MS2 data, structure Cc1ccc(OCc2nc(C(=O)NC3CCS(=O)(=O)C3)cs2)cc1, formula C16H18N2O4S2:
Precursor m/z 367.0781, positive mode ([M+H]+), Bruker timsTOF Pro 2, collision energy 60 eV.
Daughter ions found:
strong (>30%): 96.9988 124.9938
medium (5-30%): 95.9911 98.0063 167.0281 69.9874 132.0577 121.0658 91.0546 124.0096 68.9798 123.9859
Collision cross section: 192.1
